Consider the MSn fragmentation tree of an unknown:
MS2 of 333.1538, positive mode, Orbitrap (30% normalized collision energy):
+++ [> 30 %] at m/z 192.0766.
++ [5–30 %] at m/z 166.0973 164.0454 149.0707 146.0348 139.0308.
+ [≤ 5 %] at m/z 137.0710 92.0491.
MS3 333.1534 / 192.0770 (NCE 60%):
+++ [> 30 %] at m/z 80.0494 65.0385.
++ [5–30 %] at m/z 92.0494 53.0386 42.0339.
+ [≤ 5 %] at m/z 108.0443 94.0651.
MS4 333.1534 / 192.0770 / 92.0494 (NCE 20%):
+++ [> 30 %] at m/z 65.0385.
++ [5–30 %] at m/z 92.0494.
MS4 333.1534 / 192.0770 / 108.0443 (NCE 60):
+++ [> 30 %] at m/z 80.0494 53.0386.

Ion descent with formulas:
C14H20F3N4O2+, minus C5H10F3N gives C9H10N3O2+, minus C3H4N2O gives C6H6NO+
{"adduct": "[M+H]+", "formula": "C14H19F3N4O2", "smiles": "CC(C)C(NC(=O)N1CCc2c(ncn(C)c2=O)C1)C(F)(F)F"}
